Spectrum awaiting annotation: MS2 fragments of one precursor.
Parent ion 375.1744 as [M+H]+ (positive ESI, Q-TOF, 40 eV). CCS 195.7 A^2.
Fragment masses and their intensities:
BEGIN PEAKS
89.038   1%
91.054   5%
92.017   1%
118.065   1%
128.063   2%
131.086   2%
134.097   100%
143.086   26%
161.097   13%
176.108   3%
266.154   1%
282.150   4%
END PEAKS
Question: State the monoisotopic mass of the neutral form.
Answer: 374.1664
Question: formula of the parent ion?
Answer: C20H27N2O3S+
Question: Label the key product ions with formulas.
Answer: 176.108 C11H14NO+, 161.097 C11H13O+, 143.086 C11H11+, 134.097 C9H12N+, 91.054 C7H7+
Question: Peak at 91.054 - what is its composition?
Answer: C7H7+
Question: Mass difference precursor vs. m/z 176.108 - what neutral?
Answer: C9H13NO2S
Question: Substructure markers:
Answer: 91.054 = benzyl/tropylium
Question: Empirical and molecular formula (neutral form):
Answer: C20H26N2O3S
Question: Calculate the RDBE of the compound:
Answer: 9
Question: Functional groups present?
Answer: amide, sulfonamide, benzene ring
Question: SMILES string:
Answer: CN(C)S(=O)(=O)c1ccc(CNC(=O)c2ccccc2CC(C)C)cc1
